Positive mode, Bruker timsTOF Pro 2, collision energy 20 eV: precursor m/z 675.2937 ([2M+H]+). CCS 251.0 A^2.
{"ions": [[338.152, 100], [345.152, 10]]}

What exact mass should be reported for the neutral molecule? 337.1426. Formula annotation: C19H19N3O3. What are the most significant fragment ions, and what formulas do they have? 338.152 C19H20N3O3+. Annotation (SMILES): CCCC(=O)Nc1ccc(C(=O)N2CC(=O)Nc3ccccc32)cc1.
